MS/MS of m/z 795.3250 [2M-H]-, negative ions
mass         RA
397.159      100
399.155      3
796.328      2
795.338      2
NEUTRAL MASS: 398.1664
FORMULA: C22H26N2O3S
INSTRUMENT: Bruker timsTOF Pro 2
COLLISION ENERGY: 20 eV
CCS: 273.2
